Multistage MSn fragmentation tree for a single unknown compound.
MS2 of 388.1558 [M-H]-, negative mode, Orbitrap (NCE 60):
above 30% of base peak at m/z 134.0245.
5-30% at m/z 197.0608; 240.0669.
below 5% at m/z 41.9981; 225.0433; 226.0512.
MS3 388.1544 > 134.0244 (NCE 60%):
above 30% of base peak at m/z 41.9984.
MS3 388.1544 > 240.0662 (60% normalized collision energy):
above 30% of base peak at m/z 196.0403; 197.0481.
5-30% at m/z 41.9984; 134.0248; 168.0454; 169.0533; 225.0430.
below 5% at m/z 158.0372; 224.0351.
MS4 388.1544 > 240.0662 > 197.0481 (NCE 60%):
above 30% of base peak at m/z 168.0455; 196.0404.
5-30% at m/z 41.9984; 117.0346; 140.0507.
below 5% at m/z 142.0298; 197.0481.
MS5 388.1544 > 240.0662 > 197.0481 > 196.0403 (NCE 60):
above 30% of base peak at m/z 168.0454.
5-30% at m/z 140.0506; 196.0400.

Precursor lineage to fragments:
C24H22NO4- -(C17H18O2)-> C7H4NO2-
C24H22NO4- -(C10H12O)-> C14H10NO3- -(C2H3O)-> C12H7NO2- -(H)-> C12H6NO2-
Question: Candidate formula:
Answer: C24H23NO4
Question: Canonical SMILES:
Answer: CCC(Oc1cccc(NC(=O)c2cccc(OC)c2)c1)C(=O)c1ccccc1
